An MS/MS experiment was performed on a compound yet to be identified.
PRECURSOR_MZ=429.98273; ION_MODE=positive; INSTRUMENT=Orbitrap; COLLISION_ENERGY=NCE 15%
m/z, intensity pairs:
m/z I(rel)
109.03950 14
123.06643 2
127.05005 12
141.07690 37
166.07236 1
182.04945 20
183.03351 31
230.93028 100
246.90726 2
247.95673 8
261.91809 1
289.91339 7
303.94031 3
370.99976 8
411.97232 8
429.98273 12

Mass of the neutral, [M+H]+ basis: 429.98273 - 1.0073 = 428.9755 Da
Allowing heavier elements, C13H12IN5O2S fits at -0.4 ppm (RDBE 10).
Key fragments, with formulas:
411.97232 C13H11IN5OS+, loss of water (H2O)
247.95673 C7H7INO+, loss of C6H6N4OS
230.93028 C7H4IO+, loss of C6H9N5OS
183.03351 C6H7N4OS+, loss of C7H6INO
182.04945 C6H8N5S+, loss of C7H5IO2
141.07690 C5H9N4O+, loss of C8H4INOS
109.03950 C5H5N2O+, loss of C8H8IN3OS
Fragmentation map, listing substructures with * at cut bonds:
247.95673 *NC(=O)c1ccccc1I
230.93028 *C(=O)c1ccccc1I
183.03351 *C(=S)NNC(=O)c1cc(C)[nH]n1
141.07690 *NNC(=O)c1cc(C)[nH]n1
Confirmed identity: 2-iodo-N-({2-[(3-methyl-1H-pyrazol-5-yl)carbonyl]hydrazino}carbothioyl)benzamide, C13H12IN5O2S, Cc1cc(C(=O)NNC(=S)NC(=O)c2ccccc2I)n[nH]1
